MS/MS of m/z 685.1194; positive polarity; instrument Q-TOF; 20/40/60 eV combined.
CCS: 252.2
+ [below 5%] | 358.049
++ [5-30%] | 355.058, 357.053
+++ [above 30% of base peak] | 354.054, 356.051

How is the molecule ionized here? [2M+Na]+
What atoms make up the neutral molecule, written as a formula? C14H18ClNO4S
